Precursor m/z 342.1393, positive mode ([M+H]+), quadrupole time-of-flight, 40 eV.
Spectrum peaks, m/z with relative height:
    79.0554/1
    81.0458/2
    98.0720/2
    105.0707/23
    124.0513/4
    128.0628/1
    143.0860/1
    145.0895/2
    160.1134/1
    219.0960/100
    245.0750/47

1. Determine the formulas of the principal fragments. 245.0750 C13H13N2OS+; 219.0960 C12H15N2S+; 124.0513 C5H6N3O+; 105.0707 C8H9+
2. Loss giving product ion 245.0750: C4H7N3
3. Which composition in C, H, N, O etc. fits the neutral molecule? C17H19N5OS
4. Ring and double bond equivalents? 11
5. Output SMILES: Cc1ccc(Cc2sc(NC(=O)Nc3c[nH]nc3C)nc2C)cc1
